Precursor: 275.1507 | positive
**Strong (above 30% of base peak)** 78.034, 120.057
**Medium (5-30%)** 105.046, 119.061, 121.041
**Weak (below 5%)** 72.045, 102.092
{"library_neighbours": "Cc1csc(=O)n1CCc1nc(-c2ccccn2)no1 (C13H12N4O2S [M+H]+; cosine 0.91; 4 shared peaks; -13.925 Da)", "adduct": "[M+H]+", "formula": "C14H18N4O2", "fragments": "120.057 C6H6N3+, 78.034 C5H4N+", "groups": "amide, pyridine", "smiles": "CC(C)(C)C(=O)NCCc1nc(-c2ccccn2)no1", "instrument": "Bruker timsTOF Pro 2", "collision_energy": "60 eV", "ccs": "159.2"}
